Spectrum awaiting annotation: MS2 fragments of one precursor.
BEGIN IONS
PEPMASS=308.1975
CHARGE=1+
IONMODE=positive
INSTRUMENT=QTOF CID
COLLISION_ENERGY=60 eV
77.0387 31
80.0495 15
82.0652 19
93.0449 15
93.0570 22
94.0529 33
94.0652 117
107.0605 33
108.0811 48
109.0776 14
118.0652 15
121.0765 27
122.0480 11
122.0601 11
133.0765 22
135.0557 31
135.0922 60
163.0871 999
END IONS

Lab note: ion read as [M+H]+, so M = 308.1975 - 1.0073 = 307.1902 Da.
10 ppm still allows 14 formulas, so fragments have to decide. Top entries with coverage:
C16H25N3O3 +2.1 ppm, 98%
C14H22FN7 -6.0 ppm, 29%
C9H22FN9O2 +7.1 ppm, 17%
Record: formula C16H25N3O3; mass accuracy +2.1 ppm; RDBE 6; chosen by fragment support.
Annotated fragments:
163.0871 C9H11N2O+, loss of C7H15NO2
135.0922 C8H11N2+, loss of C8H15NO3
135.0557 C7H7N2O+, loss of C9H19NO2
107.0605 C6H7N2+, loss of C10H19NO3
94.0652 C6H8N+, loss of C10H18N2O3
94.0529 C5H6N2+, loss of C11H20NO3
77.0387 C6H5+, loss of C10H21N3O3
Formula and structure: C16H25N3O3; COC(=O)C(NC(=O)c1nc(C)n2c1CCCC2)C(C)(C)C
